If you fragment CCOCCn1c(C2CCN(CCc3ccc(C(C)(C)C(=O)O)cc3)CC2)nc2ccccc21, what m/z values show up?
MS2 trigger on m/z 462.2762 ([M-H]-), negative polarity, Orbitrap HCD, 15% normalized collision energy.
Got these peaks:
Mz = [226.1337, 346.2270, 372.2426, 418.2830, 450.2741, 462.2747]
ab = [95, 246, 1000, 58, 52, 533]
annotation = ["C14H16N3-", "C23H28N3-", "C25H30N3-", "C27H36N3O-", "C27H36N3O3-", "C28H36N3O3-"]
